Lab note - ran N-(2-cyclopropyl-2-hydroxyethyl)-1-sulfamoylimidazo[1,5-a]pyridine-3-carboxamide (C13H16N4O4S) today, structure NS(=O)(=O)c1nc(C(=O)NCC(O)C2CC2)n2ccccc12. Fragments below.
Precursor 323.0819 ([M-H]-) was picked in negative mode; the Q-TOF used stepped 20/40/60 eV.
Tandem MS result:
>30%: 117.046 [C7H5N2-],196.018 [C7H6N3O2S-] | 5-30%: 77.966 [NO2S-],126.056 [C6H8NO2-],323.082 [C13H15N4O4S-]
